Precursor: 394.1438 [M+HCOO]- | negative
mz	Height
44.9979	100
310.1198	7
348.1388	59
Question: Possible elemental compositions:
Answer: C16H25ClFNO4 (0.0 ppm), C15H25FNO5P (+0.5 ppm), C17H23N3O3S (-1.2 ppm), C18H16FN7 (+1.4 ppm), C25H19NO (-3.1 ppm); 31 CHNOPSFCl formulas within 5 ppm
Question: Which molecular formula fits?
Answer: C17H23N3O3S
Question: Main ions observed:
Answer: 348.1388 C17H22N3O3S-
Question: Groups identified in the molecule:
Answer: phenol; sulfonamide; benzene ring; piperidine; pyrazole
Question: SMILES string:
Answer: c1cc(C2CCN(S(=O)(=O)c3c(C)nn(C)c3C)CC2)ccc1O
Question: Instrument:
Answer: Orbitrap ID-X
Question: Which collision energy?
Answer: NCE 15
